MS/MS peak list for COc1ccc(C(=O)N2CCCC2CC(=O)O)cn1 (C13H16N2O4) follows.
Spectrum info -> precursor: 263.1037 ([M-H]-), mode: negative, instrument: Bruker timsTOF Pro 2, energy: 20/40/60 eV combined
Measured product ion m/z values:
(76.0195, 77) [C5H2N-] (93.0221, 31) [C5H3NO-] (108.0459, 320) [C6H6NO-] (151.0512, 25) [C7H7N2O2-] (219.1139, 1000) [C12H15N2O2-] (263.1042, 26) [C13H15N2O4-]
